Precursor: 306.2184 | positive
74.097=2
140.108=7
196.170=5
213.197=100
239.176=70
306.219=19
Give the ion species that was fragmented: [M+H]+
Q: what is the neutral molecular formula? C17H27N3O2
Precursor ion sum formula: C17H28N3O2+
Can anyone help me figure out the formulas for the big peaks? 239.176 C13H23N2O2+; 213.197 C12H25N2O+; 196.170 C12H22NO+; 140.108 C8H14NO+
Which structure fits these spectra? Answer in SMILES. CCN(CC)C(=O)CCC1CCN(C(=O)c2ccc[nH]2)CC1
Instrument: Bruker timsTOF Pro 2
Which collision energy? 20 eV
CCS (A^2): 172.5
